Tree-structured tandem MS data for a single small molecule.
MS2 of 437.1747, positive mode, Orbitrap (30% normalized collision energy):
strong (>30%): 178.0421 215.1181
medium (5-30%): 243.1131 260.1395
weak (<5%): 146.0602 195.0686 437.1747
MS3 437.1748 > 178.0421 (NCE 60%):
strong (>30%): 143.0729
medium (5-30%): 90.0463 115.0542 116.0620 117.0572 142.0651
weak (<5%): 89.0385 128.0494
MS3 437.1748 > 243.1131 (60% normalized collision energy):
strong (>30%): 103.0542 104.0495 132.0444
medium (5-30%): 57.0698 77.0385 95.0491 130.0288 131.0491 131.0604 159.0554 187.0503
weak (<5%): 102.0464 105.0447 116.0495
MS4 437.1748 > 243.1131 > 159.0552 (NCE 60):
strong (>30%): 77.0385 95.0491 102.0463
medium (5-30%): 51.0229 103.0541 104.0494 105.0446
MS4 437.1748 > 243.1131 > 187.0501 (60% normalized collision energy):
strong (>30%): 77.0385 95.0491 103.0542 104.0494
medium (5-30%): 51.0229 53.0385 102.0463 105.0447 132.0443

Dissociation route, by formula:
C24H26ClN4O2+ -(C14H17N3O2)-> C10H9ClN+
C24H26ClN4O2+ -(C10H11ClN2)-> C14H15N2O2+ -(C5H8O)-> C9H7N2O+
C24H26ClN4O2+ -(C10H11ClN2)-> C14H15N2O2+ -(C4H8)-> C10H7N2O2+
Anyone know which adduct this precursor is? [M+H]+. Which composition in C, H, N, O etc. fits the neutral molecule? C24H25ClN4O2. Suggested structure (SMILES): CC(C)Cn1nc(CC(=O)NCCc2c[nH]c3ccc(Cl)cc23)c2ccccc2c1=O.
